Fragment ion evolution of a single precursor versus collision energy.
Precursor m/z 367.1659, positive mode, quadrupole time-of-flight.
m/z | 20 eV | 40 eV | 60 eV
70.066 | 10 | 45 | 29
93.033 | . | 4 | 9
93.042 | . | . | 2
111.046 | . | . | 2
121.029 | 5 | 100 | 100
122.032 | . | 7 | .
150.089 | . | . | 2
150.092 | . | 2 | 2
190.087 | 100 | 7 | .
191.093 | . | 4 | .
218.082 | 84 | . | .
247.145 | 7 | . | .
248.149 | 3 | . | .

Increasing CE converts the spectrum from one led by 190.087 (C11H12NO2+) to one led by 121.029 (C7H5O2+).
Adduct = [M+H]+
Fragments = 218.082 C12H12NO3+, 190.087 C11H12NO2+, 121.029 C7H5O2+, 70.066 C4H8N+
Formula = C21H22N2O4
Name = 2-[2-(5-methoxy-2,3-dihydro-1H-indole-1-carbonyl)pyrrolidine-1-carbonyl]phenol
Smiles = COc1ccc2c(c1)CCN2C(=O)C1CCCN1C(=O)c1ccccc1O
